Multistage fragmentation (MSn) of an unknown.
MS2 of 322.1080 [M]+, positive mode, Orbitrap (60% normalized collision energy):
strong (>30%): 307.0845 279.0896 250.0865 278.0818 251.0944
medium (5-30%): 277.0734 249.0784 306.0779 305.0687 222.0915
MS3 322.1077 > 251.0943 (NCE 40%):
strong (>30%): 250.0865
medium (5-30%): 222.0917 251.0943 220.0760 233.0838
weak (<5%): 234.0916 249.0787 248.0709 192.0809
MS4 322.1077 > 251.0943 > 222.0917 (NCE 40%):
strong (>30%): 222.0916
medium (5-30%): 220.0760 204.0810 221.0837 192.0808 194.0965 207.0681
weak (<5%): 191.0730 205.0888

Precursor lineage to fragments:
C19H16NO4+ -(C3H3O2)-> C16H13NO2+ -(CHO)-> C15H12NO+
1. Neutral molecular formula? C19H16NO4+
2. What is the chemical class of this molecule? Protoberberine alkaloids and derivatives
3. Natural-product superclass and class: Alkaloids > Tyrosine alkaloids > Protoberberine alkaloids
4. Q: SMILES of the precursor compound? COc1cc2c(cc1O)CC[n+]1cc3c4c(ccc3cc1-2)OCO4
5. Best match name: Groenlandicine
